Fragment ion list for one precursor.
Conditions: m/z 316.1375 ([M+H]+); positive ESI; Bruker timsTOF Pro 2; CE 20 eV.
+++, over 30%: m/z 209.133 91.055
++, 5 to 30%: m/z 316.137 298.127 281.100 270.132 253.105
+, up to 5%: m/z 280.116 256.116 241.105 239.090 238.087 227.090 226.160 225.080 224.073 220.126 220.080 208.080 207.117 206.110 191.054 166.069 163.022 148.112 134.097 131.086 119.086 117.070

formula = C18H21NO2S
smiles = Cc1ccccc1CCNC(=O)CS(=O)Cc1ccccc1
